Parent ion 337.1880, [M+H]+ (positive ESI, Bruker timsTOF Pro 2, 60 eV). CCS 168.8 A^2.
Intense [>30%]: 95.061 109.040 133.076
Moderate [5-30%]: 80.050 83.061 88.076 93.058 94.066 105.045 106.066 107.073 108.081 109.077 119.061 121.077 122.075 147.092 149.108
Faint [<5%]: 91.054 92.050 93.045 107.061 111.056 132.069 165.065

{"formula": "C16H24N4O4", "smiles": "COCCN1CN(C(=O)C2CCCOC2c2cnn(C)c2)CC1=O"}
